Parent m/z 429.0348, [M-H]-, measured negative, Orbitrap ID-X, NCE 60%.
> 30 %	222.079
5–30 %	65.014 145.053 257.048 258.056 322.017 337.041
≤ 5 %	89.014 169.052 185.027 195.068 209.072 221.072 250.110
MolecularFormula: C17H19ClN2O5S2
Identify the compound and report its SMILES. COc1ccc(S(=O)(=O)Nc2ccc(Cl)c(N3CCCS3(=O)=O)c2)cc1C
